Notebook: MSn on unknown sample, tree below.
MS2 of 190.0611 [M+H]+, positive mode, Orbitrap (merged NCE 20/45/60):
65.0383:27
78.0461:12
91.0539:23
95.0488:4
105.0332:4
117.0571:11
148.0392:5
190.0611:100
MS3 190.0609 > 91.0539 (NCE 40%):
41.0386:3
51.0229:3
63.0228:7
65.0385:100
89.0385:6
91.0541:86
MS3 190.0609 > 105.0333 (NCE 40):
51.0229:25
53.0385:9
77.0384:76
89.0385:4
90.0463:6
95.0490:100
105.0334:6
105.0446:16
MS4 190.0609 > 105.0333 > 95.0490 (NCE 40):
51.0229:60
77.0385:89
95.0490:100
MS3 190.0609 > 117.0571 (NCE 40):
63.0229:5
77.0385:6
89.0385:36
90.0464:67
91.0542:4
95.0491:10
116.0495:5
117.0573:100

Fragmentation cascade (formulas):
C9H8N3O2+ -(C2H3N3O)-> C7H5O+
Question: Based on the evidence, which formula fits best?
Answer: C9H7N3O2
Question: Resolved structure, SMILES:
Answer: O=C(O)c1ccc(-n2ccnn2)cc1
